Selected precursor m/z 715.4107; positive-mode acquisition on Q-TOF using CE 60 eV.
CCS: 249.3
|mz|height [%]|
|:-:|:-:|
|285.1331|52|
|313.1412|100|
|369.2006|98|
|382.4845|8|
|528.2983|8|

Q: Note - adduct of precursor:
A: [2M+Na]+
Q: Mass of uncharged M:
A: 346.2117
Q: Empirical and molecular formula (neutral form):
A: C17H26N6O2
Q: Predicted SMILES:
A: COCCn1cc2c(n1)C(NC(=O)c1cn(C(C)(C)C)nn1)CCC2
